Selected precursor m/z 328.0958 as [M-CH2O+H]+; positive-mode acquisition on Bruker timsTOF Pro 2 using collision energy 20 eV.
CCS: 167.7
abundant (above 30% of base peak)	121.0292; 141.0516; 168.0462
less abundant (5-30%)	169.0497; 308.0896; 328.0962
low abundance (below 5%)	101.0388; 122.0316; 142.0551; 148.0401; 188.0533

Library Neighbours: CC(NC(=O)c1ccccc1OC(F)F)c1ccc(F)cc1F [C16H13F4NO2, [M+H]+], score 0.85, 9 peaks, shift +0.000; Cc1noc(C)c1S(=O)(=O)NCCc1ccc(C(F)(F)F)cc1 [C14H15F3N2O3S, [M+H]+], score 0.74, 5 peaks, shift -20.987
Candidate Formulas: C17H15F4NO3 (+0.8 ppm), C9H20ClF4N5OS (-6.3 ppm), C10H15N9O4S (+6.5 ppm), C23H13F2NO (+7.2 ppm), C17H15N3O6 (+8.4 ppm); 96 CHNOPSFCl formulas within 10 ppm
Formula: C17H15F4NO3
Precursor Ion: C16H14F4NO2+
Fragments: 308.0896 C16H13F3NO2+, 188.0533 C8H8F2NO2+, 168.0462 C8H7FNO2+, 148.0401 C8H6NO2+, 121.0292 C7H5O2+
Smiles: COc1cccc(C(=O)NC(C)c2ccc(F)cc2F)c1OC(F)F
Name: 2-(difluoromethoxy)-N-[1-(2,4-difluorophenyl)ethyl]-3-methoxybenzamide
